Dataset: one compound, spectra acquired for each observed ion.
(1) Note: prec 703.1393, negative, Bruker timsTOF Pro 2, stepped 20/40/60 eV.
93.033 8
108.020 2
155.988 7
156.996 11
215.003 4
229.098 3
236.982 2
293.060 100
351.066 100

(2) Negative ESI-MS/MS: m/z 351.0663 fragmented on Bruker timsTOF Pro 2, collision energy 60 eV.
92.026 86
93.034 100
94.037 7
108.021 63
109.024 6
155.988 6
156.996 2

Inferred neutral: 352.0733 from 703.1393 as [2M-H]-; 352.0736 from 351.0663 as [M-H]-
Formula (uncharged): C15H16N2O6S
Fragment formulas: from the [M-H]- precursor, 155.988 C6H4O3S-, 93.034 C6H5O-, 92.026 C6H4O-
Structure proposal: Cc1noc(C2CC2)c1NS(=O)(=O)c1ccc(OCC(=O)O)cc1
